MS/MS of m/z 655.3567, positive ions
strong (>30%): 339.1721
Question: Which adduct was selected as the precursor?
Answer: [2M+Na]+
Question: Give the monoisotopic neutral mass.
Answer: 316.1821
Question: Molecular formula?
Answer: C15H28N2O3S
Question: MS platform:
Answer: Bruker timsTOF Pro 2
Question: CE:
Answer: 40 eV
Question: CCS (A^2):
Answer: 261.9
